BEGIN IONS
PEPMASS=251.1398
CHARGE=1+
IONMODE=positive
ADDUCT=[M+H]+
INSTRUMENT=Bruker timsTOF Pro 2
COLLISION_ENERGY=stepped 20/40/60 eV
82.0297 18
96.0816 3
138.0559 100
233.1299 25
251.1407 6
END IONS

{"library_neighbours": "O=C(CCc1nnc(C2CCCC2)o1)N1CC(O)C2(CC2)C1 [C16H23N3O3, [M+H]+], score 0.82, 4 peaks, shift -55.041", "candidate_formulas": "C13H18N2O3 (+3.1 ppm), C11H23O4P (-3.5 ppm), C11H20F2N2S (+4.0 ppm), C7H19N6O2P (+7.2 ppm), C13H18F4 (-7.8 ppm); 9 CHNOPSFCl formulas within 10 ppm", "formula": "C13H18N2O3", "fragments": "233.1299 C13H17N2O2+; 138.0559 C7H8NO2+; 82.0297 C4H4NO+", "groups": "amide; alcohol; pyrrolidine", "smiles": "n1oc(CC)c(C(=O)N2CC(O)C3(CC3)C2)c1C"}
